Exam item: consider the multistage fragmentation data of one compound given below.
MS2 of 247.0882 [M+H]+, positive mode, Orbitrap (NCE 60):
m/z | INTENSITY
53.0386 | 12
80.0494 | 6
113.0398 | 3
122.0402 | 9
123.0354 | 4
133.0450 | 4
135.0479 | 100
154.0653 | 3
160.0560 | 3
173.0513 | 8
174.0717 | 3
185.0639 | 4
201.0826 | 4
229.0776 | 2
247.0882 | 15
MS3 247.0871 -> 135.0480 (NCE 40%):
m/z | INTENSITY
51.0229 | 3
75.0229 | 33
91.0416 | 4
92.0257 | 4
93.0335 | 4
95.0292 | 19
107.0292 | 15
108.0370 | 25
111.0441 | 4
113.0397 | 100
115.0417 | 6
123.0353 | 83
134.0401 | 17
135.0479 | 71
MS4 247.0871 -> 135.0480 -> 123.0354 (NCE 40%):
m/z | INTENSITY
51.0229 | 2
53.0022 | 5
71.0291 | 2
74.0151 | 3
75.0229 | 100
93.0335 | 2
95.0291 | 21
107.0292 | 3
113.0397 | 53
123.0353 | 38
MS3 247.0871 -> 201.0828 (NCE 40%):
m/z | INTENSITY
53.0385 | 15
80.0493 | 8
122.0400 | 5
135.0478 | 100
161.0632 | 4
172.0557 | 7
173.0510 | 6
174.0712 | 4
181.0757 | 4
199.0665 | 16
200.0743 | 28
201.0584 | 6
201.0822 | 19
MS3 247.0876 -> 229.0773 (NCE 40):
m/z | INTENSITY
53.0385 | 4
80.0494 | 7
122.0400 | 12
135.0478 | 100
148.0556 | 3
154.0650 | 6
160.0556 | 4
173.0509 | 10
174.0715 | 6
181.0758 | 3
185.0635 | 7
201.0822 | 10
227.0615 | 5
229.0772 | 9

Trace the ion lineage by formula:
C13H12FN2O2+ -(CH2O2)-> C12H10FN2+
C13H12FN2O2+ -(H2O)-> C13H10FN2O+
What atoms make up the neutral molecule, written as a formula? C13H11FN2O2. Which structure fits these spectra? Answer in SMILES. C1CCc2c(C(=O)O)nn(-c3ccccc3F)c21.
